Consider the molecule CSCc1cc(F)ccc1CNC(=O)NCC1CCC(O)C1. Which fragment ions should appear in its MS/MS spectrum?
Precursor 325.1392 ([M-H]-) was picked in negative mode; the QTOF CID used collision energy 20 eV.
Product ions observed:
136.056: 100 / 140.069: 16 / 184.060: 7 / 277.136: 23 / 281.137: 3 / 325.142: 23
